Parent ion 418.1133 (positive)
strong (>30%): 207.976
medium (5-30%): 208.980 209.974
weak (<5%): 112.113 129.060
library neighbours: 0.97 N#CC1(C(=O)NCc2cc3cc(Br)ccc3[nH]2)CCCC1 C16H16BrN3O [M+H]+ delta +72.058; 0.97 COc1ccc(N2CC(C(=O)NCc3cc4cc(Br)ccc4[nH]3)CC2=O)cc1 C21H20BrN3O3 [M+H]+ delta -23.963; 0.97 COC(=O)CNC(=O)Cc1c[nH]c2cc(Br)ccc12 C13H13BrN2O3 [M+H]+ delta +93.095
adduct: [M+H]+
formula: C20H24BrN3O2
precursor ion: C20H25BrN3O2+
fragments: 207.976 C9H7BrN+
smiles: C1C(=O)N(C2CCCCC2)CC1C(=O)NCc1cc2cc(Br)ccc2[nH]1
instrument: Bruker timsTOF Pro 2
collision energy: 40 eV
ccs: 189.9
